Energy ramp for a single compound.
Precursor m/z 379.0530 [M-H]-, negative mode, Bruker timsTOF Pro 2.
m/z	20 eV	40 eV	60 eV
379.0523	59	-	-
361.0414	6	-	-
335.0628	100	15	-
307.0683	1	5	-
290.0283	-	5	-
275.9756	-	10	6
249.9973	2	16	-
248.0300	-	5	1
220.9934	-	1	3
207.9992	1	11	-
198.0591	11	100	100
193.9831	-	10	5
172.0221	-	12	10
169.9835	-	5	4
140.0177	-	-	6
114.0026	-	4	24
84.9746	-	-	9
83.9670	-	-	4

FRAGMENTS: 335.0628 C16H16ClN2O2S-, 193.9831 C9H5ClNS-, 172.0221 C10H6NS-, 114.0026 C4H4NOS-
FORMULA: C17H17ClN2O4S
SMILES: O=C(O)CN(C(=O)c1csc(-c2ccc(Cl)cc2)n1)C1CCOCC1
